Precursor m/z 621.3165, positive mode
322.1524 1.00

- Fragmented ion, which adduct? [2M+Na]+
- Give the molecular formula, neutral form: C17H21N3O2
- Instrument: Bruker timsTOF Pro 2
- Collision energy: 20 eV
- CCS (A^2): 241.9
